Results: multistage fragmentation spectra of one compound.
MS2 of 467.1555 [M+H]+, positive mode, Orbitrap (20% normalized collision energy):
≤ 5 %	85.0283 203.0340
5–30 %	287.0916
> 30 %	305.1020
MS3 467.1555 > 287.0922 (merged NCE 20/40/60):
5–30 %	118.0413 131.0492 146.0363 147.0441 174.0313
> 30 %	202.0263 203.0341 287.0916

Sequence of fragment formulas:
C22H27O11+ -(C6H12O6)-> C16H15O5+
FORMULA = C22H26O11
CLASS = Phenylpropanoids and polyketides > Coumarins and derivatives > Furanocoumarins
SMILES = CC(C)(OC1OC(CO)C(O)C(O)C1O)C(O)COc1c2ccoc2cc2oc(=O)ccc12
REPORTED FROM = Prangos pabularia
